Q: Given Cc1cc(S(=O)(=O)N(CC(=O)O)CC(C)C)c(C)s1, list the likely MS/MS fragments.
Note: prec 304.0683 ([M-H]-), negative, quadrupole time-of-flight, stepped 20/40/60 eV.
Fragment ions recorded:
111.028[86]
174.989[100]
246.063[8]
304.069[19]
Ion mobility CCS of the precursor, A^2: 169.8
